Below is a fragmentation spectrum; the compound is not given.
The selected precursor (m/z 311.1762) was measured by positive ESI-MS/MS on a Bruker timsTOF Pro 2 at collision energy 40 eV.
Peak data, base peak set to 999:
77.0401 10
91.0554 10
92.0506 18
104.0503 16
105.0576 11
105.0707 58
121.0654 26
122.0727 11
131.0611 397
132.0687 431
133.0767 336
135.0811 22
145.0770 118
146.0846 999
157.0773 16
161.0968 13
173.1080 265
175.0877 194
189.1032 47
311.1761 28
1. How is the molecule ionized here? [M+H]+
2. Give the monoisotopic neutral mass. 310.1681
3. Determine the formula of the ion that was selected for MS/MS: C19H23N2O2+
4. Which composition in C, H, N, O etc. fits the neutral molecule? C19H22N2O2
5. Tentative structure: Cc1ccc(OCC(O)Cn2c(C)nc3ccccc32)c(C)c1
